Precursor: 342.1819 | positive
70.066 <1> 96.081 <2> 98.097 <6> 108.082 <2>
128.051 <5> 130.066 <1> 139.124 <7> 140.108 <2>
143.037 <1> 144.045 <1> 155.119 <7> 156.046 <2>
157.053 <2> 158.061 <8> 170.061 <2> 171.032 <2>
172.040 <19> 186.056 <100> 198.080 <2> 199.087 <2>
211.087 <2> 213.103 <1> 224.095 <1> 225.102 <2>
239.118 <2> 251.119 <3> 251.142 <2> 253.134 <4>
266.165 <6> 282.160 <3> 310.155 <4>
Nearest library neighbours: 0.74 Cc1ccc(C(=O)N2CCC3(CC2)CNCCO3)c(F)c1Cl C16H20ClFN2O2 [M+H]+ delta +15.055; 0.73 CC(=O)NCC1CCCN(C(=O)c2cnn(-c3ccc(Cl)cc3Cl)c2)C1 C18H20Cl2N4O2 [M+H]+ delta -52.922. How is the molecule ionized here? [M+H]+. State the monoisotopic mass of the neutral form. 341.1739. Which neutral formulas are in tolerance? C11H25ClFN7O2 (+1.2 ppm), C16H24FN3O4 (-1.4 ppm), C19H23N3O3 (+2.0 ppm), C18H28ClNO3 (-3.4 ppm), C16H27ClF3NO (+3.8 ppm); 42 CHNOPSFCl formulas within 10 ppm. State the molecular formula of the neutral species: C19H23N3O3. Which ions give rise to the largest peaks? 186.056 C11H8NO2+, 172.040 C10H6NO2+, 158.061 C10H8NO+, 155.119 C8H15N2O+, 139.124 C8H15N2+. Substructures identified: amide, lactam, methoxy, benzene ring, pyridine. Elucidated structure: COc1c(C(=O)N(C)C2CCCCN(C)C2=O)cnc2ccccc12. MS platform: Bruker timsTOF Pro 2. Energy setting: 40 eV. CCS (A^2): 182.8.
